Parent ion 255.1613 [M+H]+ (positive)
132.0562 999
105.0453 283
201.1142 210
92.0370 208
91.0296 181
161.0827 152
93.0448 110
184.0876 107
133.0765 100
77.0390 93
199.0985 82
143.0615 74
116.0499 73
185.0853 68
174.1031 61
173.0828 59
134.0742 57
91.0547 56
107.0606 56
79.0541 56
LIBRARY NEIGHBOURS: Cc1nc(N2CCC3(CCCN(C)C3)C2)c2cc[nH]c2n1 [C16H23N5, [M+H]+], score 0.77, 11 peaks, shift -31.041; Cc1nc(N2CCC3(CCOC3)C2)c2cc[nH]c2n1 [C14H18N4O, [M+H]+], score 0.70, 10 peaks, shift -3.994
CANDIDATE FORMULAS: C15H18N4 (+3.5 ppm), C14H23ClN2 (-3.7 ppm), C11H24ClFN2O (-8.2 ppm); 11 CHNOPSFCl formulas within 10 ppm
FORMULA: C15H18N4
FRAGMENTS: 201.1142 C11H13N4+, 184.0876 C11H10N3+, 161.0827 C8H9N4+, 132.0562 C7H6N3+, 77.0390 C6H5+
RDBE: 9
SMILES: Cc1nc(N2CC3CC=CCC3C2)c2cc[nH]c2n1
NAME: 2-{2-methyl-7H-pyrrolo[2,3-d]pyrimidin-4-yl}-2,3,3a,4,7,7a-hexahydro-1H-isoindole
INSTRUMENT: Bruker timsTOF Pro 2
COLLISION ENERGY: 60 eV
CCS: 159.8
